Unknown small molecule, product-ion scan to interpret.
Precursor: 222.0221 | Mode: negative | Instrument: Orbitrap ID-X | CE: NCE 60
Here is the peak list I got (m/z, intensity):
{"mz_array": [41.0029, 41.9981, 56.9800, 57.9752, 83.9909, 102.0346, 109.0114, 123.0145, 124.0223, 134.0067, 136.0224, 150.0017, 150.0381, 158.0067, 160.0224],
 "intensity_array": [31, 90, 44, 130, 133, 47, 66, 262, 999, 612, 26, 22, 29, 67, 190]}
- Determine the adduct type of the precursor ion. [M-H]-
- Give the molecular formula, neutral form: C10H9NO3S
- Inferred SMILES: O=C(O)CC1Sc2ccccc2NC1=O
